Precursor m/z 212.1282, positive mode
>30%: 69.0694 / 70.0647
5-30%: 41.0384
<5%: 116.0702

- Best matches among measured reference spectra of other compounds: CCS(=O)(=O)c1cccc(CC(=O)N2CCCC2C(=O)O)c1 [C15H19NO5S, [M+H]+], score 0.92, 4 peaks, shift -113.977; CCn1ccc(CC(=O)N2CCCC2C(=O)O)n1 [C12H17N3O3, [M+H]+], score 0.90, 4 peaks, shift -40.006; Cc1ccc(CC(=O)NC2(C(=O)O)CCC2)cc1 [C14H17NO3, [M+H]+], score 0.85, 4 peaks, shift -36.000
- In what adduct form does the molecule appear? [M+H]+
- Calculate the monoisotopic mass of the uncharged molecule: 211.1208
- Which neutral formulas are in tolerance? C11H17NO3 (+0.4 ppm), C9H19F2NS (+1.4 ppm), C6H18ClN5O (+4.4 ppm)
- Candidate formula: C11H17NO3
- What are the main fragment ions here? 70.0647 C4H8N+, 69.0694 C5H9+, 41.0384 C3H5+
- Substructure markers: 70.0647 = pyrrolinium (proline/pyrrolidine immonium)
- Inferred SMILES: O=C(O)C1CCCN1C(=O)C1CCCC1
- Which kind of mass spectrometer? Orbitrap ID-X
- Collision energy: 60% (normalized)
